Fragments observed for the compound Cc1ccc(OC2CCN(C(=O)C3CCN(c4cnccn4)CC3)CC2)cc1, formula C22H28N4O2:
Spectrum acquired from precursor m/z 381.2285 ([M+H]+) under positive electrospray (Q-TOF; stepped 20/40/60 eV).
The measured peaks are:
Product m/z	Abundance
84.082	0.02
108.057	0.32
122.072	0.03
134.072	0.10
160.088	0.03
162.104	0.32
172.088	0.04
190.099	0.54
192.139	0.04
381.230	1.00
CCS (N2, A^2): 200.2
